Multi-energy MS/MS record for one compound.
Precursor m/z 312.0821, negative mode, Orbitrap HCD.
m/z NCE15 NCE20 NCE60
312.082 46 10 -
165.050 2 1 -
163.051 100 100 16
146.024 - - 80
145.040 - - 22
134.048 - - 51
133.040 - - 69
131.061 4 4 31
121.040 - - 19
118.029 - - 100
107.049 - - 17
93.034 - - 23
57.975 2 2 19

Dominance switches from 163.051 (C8H7N2O2-) to 118.029 (C7H4NO-) across the collision energy range.
- Which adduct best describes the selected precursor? [M-H]-
- Assign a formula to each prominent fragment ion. 163.051 C8H7N2O2-, 146.024 C8H4NO2-, 145.040 C8H5N2O-, 134.048 C7H6N2O-, 133.040 C7H5N2O-, 131.061 C8H7N2-, 121.040 C6H5N2O-, 118.029 C7H4NO-
- State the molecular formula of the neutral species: C16H15N3O2S
- Suggested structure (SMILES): Cc1cccc(NC(=S)NN=Cc2ccc3c(c2)OCO3)c1
